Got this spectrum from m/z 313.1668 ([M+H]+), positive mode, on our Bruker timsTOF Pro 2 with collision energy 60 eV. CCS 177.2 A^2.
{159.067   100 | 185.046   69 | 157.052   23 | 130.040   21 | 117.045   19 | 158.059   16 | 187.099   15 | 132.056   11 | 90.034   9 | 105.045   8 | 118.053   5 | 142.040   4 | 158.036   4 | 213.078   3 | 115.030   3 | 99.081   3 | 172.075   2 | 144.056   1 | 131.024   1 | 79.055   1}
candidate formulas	C9H22ClFN8O (+2.0 ppm), C17H20N4O2 (+2.9 ppm), C9H24N6O4S (+5.0 ppm), C14H21F5N2 (-9.5 ppm); 31 CHNOPSFCl formulas within 10 ppm
formula	C17H20N4O2
fragments	187.099 C10H11N4+; 185.046 C9H5N4O+; 159.067 C8H7N4+; 157.052 C8H5N4+; 142.040 C8H4N3+
smiles	CCn1c(NC(=O)C2CCCOC2C)nc2cc(C#N)ccc21
name	N-(5-cyano-1-ethyl-1H-1,3-benzodiazol-2-yl)-2-methyloxane-3-carboxamide
